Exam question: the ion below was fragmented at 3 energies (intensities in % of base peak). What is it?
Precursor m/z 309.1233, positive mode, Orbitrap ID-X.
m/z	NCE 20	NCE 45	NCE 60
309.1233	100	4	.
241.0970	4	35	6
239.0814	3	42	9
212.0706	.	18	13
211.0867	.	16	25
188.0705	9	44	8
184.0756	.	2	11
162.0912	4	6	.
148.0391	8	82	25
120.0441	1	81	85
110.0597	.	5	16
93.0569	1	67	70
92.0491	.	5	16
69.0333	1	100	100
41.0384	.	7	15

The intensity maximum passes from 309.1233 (C18H17N2O3+) at low energy to 69.0333 (C4H5O+) at high energy.
{"adduct": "[M+H]+", "formula": "C18H16N2O3", "smiles": "Cc1ccc2c(c1)NC(=O)c1cc(NC(=O)C3CC3)ccc1O2"}
